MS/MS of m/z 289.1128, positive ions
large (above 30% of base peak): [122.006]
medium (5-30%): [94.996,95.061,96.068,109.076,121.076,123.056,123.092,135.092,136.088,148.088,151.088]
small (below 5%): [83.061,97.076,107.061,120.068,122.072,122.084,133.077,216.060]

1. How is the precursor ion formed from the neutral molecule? [M+H]+
2. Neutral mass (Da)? 288.1045
3. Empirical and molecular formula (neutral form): C14H16N4OS
4. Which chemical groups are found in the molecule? secondary amine; nitrile; thiophene; imidazole
5. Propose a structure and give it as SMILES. Cn1ccnc1C1OCCC1NCc1ccc(C#N)s1
6. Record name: 5-({[(2S,3S)-2-(1-methyl-1H-imidazol-2-yl)oxolan-3-yl]amino}methyl)thiophene-2-carbonitrile
7. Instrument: Bruker timsTOF Pro 2
8. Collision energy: 40 eV
9. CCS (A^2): 164.9
